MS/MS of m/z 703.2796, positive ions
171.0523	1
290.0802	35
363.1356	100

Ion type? [2M+Na]+
Neutral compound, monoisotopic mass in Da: 340.1457
Determine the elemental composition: C16H24N2O4S
Determine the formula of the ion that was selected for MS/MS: C32H48N4NaO8S2+
Which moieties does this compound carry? amide, alcohol, sulfonamide, benzene ring, piperidine
Enter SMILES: CCc1ccccc1S(=O)(=O)N1CCCC(O)(CC(=O)NC)C1
So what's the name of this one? 2-[1-(2-ethylbenzenesulfonyl)-3-hydroxypiperidin-3-yl]-N-methylacetamide
MS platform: Bruker timsTOF Pro 2
Energy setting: 60 eV
Collision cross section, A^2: 253.6
